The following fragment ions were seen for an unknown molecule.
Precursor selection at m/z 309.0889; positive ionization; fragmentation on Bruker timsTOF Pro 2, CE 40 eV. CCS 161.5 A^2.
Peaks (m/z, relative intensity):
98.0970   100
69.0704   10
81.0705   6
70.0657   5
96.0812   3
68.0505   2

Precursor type [M+H]+; M(neutral) = 309.0889 - 1.0073 = 308.0816 Da.
At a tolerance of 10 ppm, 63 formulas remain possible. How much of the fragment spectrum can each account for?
C15H17FN2S2 -0.3 ppm, 100%
C12H15F3N2O2S +3.2 ppm, 100%
C17H13ClN4 -4.1 ppm, 100%
C17H12N2O4 +6.2 ppm, 100%
Product-ion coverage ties C12H15F3N2O2S with C17H13ClN4; formula assigned as C12H15F3N2O2S (+3.2 ppm, RDBE 5).
Sub-formulas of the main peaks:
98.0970 C6H12N+, loss of C6H4F3NO2S
81.0705 C6H9+, loss of C6H7F3N2O2S
70.0657 C4H8N+, loss of C8H8F3NO2S
69.0704 C5H9+, loss of C7H7F3N2O2S
Assign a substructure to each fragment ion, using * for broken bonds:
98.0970 *C1CCNCC1C
70.0657 *CNCC(*)C
In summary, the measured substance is CC1CNCCC1NS(=O)(=O)c1c(F)cc(F)cc1F, of composition C12H15F3N2O2S.
